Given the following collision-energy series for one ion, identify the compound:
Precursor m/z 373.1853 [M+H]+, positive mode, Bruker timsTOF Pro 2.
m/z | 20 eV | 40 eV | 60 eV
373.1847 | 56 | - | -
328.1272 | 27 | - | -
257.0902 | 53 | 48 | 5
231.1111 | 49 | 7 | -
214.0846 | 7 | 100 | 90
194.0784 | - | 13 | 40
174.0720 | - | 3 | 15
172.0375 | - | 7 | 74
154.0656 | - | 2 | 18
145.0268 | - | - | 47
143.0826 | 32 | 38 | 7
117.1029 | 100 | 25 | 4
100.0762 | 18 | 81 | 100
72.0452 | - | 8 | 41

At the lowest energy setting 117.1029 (C5H13N2O+) is the base peak; at the highest, 100.0762 (C5H10NO+) is.
1. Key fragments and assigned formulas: 328.1272 C15H17F3N3O2+, 257.0902 C12H12F3N2O+, 231.1111 C11H14F3N2+, 214.0846 C11H11F3N+, 172.0375 C8H5F3N+, 145.0268 C7H4F3+, 143.0826 C6H11N2O2+, 117.1029 C5H13N2O+
2. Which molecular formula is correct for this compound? C17H23F3N4O2
3. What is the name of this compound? N,N-dimethyl-3-[({1-[2-(trifluoromethyl)phenyl]pyrrolidin-3-yl}carbamoyl)amino]propanamide
4. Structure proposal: CN(C)C(=O)CCNC(=O)NC1CCN(c2ccccc2C(F)(F)F)C1
